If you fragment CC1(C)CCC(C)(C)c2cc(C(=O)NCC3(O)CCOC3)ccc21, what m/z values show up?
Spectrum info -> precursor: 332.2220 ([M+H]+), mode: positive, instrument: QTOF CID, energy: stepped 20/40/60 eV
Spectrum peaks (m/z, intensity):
83.0493   4 / 91.0549   4 / 100.0764   3 / 105.0705   2 / 116.0626   3 / 117.0706   3 / 129.0706   2 / 130.0778   2 / 131.0862   8 / 143.0864   2 / 145.1018   6 / 157.1018   5 / 159.1171   2 / 172.1253   10 / 200.1197   5 / 215.1434   100 / 314.2117   3 / 332.2225   27
CCS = 190.6
